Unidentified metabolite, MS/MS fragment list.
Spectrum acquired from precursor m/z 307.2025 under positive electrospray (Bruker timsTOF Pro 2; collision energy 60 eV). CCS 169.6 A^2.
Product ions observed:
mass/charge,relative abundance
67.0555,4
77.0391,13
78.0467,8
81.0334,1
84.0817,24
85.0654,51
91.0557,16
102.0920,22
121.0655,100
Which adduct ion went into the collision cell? [M+H]+. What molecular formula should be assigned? C17H26N2O3. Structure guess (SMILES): COc1ccc(CCC(C)NC(=O)NCC2CCCO2)cc1.
